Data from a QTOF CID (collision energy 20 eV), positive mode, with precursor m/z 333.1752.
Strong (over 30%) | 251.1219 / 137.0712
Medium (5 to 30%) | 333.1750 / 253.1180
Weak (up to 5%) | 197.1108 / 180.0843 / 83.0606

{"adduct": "[M+H]+", "formula": "C17H24N4OS", "smiles": "n1c(C2CCCN(C(=O)CCn3cc(C)cn3)C2)sc(C)c1C"}
